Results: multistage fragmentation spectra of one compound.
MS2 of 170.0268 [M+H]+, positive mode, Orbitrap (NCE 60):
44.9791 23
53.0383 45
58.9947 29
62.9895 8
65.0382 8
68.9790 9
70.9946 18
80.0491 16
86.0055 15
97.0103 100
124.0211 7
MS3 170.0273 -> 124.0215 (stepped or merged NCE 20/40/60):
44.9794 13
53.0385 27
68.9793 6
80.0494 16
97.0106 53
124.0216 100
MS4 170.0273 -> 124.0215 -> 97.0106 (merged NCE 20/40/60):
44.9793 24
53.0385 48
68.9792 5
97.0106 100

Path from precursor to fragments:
C7H8NO2S+ -(CH2O2)-> C6H6NS+ -(CHN)-> C5H5S+
formula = C7H7NO2S
smiles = c1(C2CC2)ncsc1C(=O)O
